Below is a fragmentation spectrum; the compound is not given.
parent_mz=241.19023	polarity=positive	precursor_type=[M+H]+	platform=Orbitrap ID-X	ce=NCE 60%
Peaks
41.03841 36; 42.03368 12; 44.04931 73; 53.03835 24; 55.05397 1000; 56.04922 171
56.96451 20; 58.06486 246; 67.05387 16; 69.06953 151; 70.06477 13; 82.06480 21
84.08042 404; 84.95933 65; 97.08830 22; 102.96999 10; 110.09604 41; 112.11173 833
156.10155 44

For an [M+H]+ ion, the uncharged species has mass 241.19023 - 1.0073 = 240.1830 Da.
Entry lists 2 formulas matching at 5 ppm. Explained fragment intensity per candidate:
C6H21FN8O +3.0 ppm, 10%
C13H24N2O2 -3.4 ppm, 97%
Since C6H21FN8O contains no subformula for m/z 112.11173, and C13H24N2O2 yields C7H14N+, the latter is preferred.
Formula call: C13H24N2O2 | -3.4 ppm | RDBE 3
Peak-by-peak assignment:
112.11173 C7H14N+, loss of C6H11NO2
84.08042 C5H10N+, loss of C8H15NO2; tetrahydropyridinium (piperidine type)
58.06486 C3H8N+, loss of C10H17NO2
56.04922 C3H6N+, loss of C10H19NO2
55.05397 C4H7+, loss of C9H18N2O2
Annotated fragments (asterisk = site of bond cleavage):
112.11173 *C1CCN(CC)CC1
This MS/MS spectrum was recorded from C1CC(N2CCC(C(=O)O)CC2)CCN1CC, which has the formula C13H24N2O2.
